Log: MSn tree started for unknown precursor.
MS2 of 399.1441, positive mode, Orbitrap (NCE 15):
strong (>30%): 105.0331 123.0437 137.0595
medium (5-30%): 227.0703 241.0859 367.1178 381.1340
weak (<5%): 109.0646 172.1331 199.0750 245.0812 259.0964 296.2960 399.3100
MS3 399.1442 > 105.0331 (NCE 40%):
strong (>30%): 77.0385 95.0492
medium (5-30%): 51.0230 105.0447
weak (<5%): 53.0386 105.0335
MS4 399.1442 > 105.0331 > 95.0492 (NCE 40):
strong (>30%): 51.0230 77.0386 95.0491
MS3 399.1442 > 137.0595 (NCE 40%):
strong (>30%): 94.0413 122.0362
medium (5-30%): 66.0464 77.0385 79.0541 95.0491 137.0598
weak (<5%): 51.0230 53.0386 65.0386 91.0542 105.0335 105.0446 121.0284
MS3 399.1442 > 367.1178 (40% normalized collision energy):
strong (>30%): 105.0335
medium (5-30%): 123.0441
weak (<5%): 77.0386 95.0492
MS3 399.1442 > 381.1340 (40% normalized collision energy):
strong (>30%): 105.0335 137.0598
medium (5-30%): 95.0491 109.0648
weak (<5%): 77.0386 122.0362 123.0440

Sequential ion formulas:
C22H23O7+ -(C15H18O6)-> C7H5O+
C22H23O7+ -(C14H14O5)-> C8H9O2+
C22H23O7+ -(CH4O)-> C21H19O6+
C22H23O7+ -(H2O)-> C22H21O6+
State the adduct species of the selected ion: [M+H]+. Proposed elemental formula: C22H22O7. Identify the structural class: Benzene and substituted derivatives / Benzoic acids and derivatives. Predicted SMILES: COC1C=C(COC(=O)c2ccccc2)C(O)C(OC(=O)c2ccccc2)C1O.
